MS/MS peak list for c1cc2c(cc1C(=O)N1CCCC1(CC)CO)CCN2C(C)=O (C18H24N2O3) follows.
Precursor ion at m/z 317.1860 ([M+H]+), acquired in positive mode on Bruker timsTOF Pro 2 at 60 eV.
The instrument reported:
mz,intensity,formula
146.061,999,C9H8NO+
118.066,657,C8H8N+
117.058,116,C8H7N+
91.055,84,C7H7+
